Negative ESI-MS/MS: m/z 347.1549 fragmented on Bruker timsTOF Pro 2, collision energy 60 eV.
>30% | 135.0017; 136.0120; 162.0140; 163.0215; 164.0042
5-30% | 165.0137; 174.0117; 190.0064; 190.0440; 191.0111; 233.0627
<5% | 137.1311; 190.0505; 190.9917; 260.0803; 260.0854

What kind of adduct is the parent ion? [M-H]-
Mass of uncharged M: 348.1620
Which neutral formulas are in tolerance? C17H24N4O2S (+0.5 ppm), C25H20N2 (-1.4 ppm), C15H23F3N4S (+7.5 ppm); 57 CHNOPSFCl formulas within 10 ppm
What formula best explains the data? C17H24N4O2S
Any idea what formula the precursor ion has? C17H23N4O2S-
MS2 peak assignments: 190.0440 C9H8N3S-, 190.0064 C8H4N3OS-, 162.0140 C7H4N3S-
Tentative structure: c12ccc(NC(=O)C(C)(N)CCC)cc1sc(NC(=O)CCC)n2
